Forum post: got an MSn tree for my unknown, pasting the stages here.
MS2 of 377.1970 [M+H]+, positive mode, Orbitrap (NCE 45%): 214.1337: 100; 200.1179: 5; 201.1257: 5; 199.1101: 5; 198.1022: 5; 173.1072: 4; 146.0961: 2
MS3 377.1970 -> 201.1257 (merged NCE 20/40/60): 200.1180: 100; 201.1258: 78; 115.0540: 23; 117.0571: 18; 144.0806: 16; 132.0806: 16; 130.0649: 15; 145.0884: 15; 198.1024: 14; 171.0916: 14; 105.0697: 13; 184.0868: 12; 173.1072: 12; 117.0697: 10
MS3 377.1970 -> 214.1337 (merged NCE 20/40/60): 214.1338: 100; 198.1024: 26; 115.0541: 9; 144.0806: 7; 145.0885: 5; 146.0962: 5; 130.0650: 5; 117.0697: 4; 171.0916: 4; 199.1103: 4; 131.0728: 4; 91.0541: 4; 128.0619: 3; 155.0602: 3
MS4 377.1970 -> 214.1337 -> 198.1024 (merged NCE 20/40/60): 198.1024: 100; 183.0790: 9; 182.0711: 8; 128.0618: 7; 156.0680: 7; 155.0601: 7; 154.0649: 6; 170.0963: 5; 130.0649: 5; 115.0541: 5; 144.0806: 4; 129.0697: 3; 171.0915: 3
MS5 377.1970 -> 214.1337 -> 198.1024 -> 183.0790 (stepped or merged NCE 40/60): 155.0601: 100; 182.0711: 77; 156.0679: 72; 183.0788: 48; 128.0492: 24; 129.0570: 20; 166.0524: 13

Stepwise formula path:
C22H25N4O2+ -(C10H10NO2)-> C12H15N3+
C22H25N4O2+ -(C9H9NO2)-> C13H16N3+ -(CH4)-> C12H12N3+ -(CH3)-> C11H9N3+
Q: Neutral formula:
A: C22H24N4O2
Q: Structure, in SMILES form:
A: c1(C(C)=O)cccc(NC(=O)Cn2cc(-c3ccc(C)cc3)c(N(C)C)n2)c1
